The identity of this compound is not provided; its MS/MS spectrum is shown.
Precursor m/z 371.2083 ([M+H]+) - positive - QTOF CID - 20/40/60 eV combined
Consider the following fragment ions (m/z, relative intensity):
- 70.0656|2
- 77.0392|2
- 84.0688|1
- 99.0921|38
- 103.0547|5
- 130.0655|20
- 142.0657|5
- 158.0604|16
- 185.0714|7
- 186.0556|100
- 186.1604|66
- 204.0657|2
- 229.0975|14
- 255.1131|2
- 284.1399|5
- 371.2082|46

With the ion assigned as [M+H]+, the free molecule has mass 371.2083 - 1.0073 = 370.2010.
For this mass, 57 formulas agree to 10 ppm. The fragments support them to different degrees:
C13H26N10OS -0.4 ppm, 92%
C20H26N4O3 +1.4 ppm, 100%
C10H24F2N10O3 +2.5 ppm, 83%
C15H27ClN8O +3.8 ppm, 90%
C20H26N4O3 (+1.4 ppm, RDBE 10) gives the best fit to the product ions.
Candidate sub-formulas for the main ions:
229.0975 C13H13N2O2+, loss of C7H14N2O
186.1604 C9H20N3O+, loss of C11H7NO2
186.0556 C11H8NO2+, loss of C9H19N3O
185.0714 C11H9N2O+, loss of C9H18N2O2
158.0604 C10H8NO+, loss of C10H19N3O2
130.0655 C9H8N+, loss of C11H19N3O3
99.0921 C5H11N2+, loss of C15H16N2O3
Q: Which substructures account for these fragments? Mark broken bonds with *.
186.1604 *N1CCN(CC(=O)NC(C)C)CC1
186.0556 *C(=O)c1cnc2c(C)cccc2c1O
158.0604 *c1cnc2c(C)cccc2c1O
99.0921 *CN1CCN(*)CC1
Here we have 2-[4-(4-hydroxy-8-methylquinoline-3-carbonyl)piperazin-1-yl]-N-(propan-2-yl)acetamide, C20H26N4O3, whose SMILES is Cc1cccc2c(O)c(C(=O)N3CCN(CC(=O)NC(C)C)CC3)cnc12.
